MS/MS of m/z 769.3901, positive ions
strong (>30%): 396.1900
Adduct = [2M+Na]+
Formula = C20H27N3O4
Instrument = Bruker timsTOF Pro 2
Collision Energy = 40 eV
Ccs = 265.4
